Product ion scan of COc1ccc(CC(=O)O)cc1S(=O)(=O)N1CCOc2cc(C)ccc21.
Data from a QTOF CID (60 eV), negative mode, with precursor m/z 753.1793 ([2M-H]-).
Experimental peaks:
| m/z | rel. int. |
|---|---|
| 105.035 | 54 |
| 119.050 | 192 |
| 121.030 | 22 |
| 148.077 | 80 |
| 168.996 | 999 |
| 184.020 | 745 |
| 212.039 | 30 |
CCS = 250.0
